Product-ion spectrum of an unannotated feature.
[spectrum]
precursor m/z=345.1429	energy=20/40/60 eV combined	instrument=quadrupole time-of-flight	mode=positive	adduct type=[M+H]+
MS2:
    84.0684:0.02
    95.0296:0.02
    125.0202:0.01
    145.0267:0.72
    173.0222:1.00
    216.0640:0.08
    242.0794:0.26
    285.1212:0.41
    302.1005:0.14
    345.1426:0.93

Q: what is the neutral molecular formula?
C16H19F3N2O3
Functional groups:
ester, amide, methoxy, tertiary amine, benzene ring, piperazine, trifluoromethyl
Annotation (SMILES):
CC(C(=O)OC)N1CCN(C(=O)c2cccc(C(F)(F)F)c2)CC1
